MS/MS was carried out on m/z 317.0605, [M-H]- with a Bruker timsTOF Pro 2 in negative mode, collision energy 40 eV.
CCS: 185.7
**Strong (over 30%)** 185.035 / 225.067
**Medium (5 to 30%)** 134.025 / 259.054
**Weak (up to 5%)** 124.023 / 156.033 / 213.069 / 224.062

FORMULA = C15H14N2O4S
SMILES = O=C(O)COc1cccc(NC(=O)c2csc(C3CC3)n2)c1
NAME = 2-[3-(2-cyclopropyl-1,3-thiazole-4-amido)phenoxy]acetic acid
